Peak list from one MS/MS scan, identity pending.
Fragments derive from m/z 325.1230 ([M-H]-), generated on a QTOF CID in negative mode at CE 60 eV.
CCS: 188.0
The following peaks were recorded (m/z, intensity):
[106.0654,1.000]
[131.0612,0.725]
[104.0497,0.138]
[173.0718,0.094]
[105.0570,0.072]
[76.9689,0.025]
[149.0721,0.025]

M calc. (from [M-H]-): 325.1230 + 1.0073 = 326.1303 Da
Mass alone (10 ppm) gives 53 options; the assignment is C15H22N2O4S, error +0.8 ppm, RDBE 6.
Annotated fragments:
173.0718 C10H9N2O-, loss of C5H12O3S
131.0612 C8H7N2-, loss of C7H14O4S
106.0654 C7H8N-, loss of C8H13NO4S
104.0497 C7H6N-, loss of C8H15NO4S
Suggested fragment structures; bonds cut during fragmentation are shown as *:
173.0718 *Nc1ccc(C)cc1C(=O)NC(*)C
106.0654 *Nc1ccc(C)cc1*
104.0497 *Nc1ccc(C)cc1*
The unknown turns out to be 2-methanesulfonamido-5-methyl-N-[1-(oxolan-2-yl)ethyl]benzamide; its formula is C15H22N2O4S and its SMILES is Cc1ccc(NS(C)(=O)=O)c(C(=O)NC(C)C2CCCO2)c1.
